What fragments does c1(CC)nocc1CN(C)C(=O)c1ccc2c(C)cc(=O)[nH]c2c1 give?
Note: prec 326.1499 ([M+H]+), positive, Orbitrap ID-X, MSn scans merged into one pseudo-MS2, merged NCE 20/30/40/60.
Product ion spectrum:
|n|m/e|Abund|
|-----|-----|-----|
|1|51.0229|12|
|2|54.0339|4|
|3|58.0287|6|
|4|77.0385|9|
|5|95.0490|17|
|6|103.0541|81|
|7|110.0600|2|
|8|115.0542|3|
|9|130.0651|52|
|10|148.0757|28|
|11|155.0602|18|
|12|158.0602|3|
|13|159.0684|4|
|14|160.0757|7|
|15|176.0708|18|
|16|184.0632|9|
|17|186.0550|100|
|18|199.0866|32|
|19|217.0973|13|
|20|326.1503|26|
